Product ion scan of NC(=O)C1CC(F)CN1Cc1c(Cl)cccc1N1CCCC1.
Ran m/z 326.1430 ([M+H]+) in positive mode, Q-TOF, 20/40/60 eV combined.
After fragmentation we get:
117.058 | 0.248
125.016 | 0.077
152.027 | 0.041
192.058 | 0.031
194.074 | 1.000
CCS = 167.4
